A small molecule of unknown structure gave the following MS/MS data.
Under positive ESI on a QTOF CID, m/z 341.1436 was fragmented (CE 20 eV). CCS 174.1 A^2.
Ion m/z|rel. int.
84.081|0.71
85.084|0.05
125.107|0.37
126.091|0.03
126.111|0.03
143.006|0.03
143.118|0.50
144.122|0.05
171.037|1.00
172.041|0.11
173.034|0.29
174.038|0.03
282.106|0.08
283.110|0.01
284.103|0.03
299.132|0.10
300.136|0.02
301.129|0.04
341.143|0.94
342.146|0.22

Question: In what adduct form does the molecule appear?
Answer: [M+H]+
Question: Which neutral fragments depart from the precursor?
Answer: C2H2O (ketene) to 299.132
Question: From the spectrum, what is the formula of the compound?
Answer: C17H22ClFN2O2
Question: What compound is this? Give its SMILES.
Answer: CC(=O)NC1CCCN(C(=O)C(C)(C)c2ccc(Cl)cc2F)C1
